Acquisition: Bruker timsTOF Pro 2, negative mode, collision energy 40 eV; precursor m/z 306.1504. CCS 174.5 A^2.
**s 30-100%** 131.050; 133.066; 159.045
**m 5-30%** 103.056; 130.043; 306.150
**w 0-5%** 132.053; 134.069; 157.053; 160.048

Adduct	[M-H]-
Formula	C20H21NO2
Name	7-hydroxy-N-[(1-phenylcyclopropyl)methyl]-2,3-dihydro-1H-indene-1-carboxamide
Smiles	O=C(NCC1(c2ccccc2)CC1)C1CCc2cccc(O)c21
